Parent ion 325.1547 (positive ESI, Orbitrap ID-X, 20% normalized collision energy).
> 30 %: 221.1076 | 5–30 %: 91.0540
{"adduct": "[M+H]+", "formula": "C19H20N2O3", "fragments": "221.1076 C15H13N2+, 91.0540 C7H7+", "smiles": "CC(C)(OCc1nn(Cc2ccccc2)c2ccccc12)C(=O)O", "name": "Bindarit"}
